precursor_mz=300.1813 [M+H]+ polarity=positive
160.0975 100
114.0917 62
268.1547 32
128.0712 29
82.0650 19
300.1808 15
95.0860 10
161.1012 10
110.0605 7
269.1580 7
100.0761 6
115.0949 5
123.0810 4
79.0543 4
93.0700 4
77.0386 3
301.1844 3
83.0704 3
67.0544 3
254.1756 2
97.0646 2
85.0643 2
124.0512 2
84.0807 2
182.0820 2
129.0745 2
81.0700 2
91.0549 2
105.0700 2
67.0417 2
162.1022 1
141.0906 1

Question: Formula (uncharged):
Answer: C15H25NO5
Question: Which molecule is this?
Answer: 2-(methoxymethyl)-1-[3-(oxan-4-yl)propanoyl]pyrrolidine-2-carboxylic acid
Question: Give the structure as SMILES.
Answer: O(C)CC1(C(=O)O)CCCN1C(=O)CCC1CCOCC1
Question: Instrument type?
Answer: Bruker timsTOF Pro 2
Question: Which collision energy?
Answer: 20/40/60 eV combined
Question: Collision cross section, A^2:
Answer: 172.4
